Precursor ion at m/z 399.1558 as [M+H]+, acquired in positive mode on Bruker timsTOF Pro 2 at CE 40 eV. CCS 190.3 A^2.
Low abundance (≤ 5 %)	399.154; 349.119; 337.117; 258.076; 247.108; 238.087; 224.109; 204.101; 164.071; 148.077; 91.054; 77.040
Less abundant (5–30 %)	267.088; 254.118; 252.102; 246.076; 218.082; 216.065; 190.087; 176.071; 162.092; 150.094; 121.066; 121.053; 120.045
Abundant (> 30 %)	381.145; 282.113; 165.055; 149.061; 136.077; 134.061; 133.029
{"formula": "C21H22N2O6", "smiles": "C1(=O)CC(C(=O)NCc2ccc(OC)c(C(=O)O)c2)CN1c1ccccc1OC"}
